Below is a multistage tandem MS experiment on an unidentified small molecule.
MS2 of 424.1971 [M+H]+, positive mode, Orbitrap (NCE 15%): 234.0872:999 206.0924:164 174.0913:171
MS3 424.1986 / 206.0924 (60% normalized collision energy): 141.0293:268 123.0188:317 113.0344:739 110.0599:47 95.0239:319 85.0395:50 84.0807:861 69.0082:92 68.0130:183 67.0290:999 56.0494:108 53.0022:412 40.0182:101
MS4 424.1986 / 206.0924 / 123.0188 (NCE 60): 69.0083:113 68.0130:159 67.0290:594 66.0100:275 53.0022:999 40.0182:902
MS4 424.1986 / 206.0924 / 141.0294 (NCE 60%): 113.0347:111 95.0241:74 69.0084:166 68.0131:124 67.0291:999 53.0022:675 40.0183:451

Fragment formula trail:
C22H26N5O4+, minus C12H14N2O2 gives C10H12N3O2+, minus C5H9N gives C5H3N2O2+
1. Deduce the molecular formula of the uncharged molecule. C22H25N5O4
2. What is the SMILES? CC(=O)N1CCC(NC(=O)C2CCCCN2C(=O)c2ccc(=O)[nH]n2)c2ccccc21
